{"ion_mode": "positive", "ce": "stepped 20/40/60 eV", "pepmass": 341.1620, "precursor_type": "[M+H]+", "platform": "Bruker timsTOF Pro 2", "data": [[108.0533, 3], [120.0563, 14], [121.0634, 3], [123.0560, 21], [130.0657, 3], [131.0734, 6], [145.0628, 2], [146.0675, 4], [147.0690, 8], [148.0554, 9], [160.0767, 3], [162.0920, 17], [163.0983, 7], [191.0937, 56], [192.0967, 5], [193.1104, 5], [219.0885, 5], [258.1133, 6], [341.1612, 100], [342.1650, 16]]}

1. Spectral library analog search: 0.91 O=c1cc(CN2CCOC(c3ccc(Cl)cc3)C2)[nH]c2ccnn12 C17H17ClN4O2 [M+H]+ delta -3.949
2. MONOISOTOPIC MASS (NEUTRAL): 340.1535
3. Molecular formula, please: C18H20N4O3
4. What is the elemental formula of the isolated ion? C18H21N4O3+
5. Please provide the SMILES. COc1cccc(C2CN(Cc3cc(=O)n4nccc4[nH]3)CCO2)c1
